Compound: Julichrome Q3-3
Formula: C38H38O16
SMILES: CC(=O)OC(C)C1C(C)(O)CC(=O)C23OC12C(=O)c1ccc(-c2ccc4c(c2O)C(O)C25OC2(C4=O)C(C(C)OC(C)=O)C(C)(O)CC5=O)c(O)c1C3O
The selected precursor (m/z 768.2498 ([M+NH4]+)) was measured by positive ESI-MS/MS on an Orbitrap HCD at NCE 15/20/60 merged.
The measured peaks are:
(197.060, 27)[C13H9O2+] (313.086, 20) (341.083, 18) (377.118, 19) (551.134, 100) (595.161, 81)[C34H27O10+] (611.157, 32)[C34H27O11+] (655.182, 71)[C36H31O12+] (715.202, 84)[C38H35O14+] (733.212, 35)[C38H37O15+]
